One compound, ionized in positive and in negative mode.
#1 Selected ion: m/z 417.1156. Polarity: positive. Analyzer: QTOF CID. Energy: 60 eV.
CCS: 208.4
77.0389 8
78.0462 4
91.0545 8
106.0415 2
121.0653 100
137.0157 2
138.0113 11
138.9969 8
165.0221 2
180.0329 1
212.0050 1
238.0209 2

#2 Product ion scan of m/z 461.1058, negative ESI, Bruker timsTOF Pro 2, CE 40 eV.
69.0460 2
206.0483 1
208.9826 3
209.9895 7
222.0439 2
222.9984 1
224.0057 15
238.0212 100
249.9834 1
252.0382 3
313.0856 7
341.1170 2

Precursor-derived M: 416.1083 from 417.1156 as [M+H]+; 416.1076 from 461.1058 as [M+HCOO]-.
Formula	C20H21ClN4O2S
Fragments	from the [M+H]+ precursor, 121.0653 C8H9O+; 91.0545 C7H7+; 78.0462 C6H6+; 77.0389 C6H5+
Smiles	CCn1c(SCC(=O)NCc2ccc(OC)cc2)nnc1-c1ccc(Cl)cc1
